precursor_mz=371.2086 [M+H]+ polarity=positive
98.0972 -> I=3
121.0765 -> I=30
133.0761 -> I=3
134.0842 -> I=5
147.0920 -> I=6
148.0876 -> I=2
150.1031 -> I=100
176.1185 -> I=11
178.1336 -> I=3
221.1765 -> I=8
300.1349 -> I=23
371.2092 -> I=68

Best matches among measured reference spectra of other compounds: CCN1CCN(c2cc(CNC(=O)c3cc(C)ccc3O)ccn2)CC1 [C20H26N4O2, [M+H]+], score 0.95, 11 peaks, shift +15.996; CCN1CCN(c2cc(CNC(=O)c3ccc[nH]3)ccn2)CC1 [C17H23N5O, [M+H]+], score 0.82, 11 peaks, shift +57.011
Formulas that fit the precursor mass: C18H31N2O4P (-2.2 ppm), C20H26N4O3 (+2.2 ppm), C18H28F2N4S (+2.8 ppm); 56 CHNOPSFCl formulas within 10 ppm
Provide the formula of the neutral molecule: C20H26N4O3
Ion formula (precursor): C20H27N4O3+
Annotate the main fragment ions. 300.1349 C16H18N3O3+, 221.1765 C12H21N4+, 176.1185 C10H14N3+, 150.1031 C8H12N3+, 121.0765 C7H9N2+
Proposed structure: CCN1CCN(c2cc(CNC(=O)c3cc(OC)ccc3O)ccn2)CC1
Library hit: N-{[2-(4-ethylpiperazin-1-yl)pyridin-4-yl]methyl}-2-hydroxy-5-methoxybenzamide
Instrument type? Bruker timsTOF Pro 2
Energy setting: stepped 20/40/60 eV
Collision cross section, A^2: 195.5
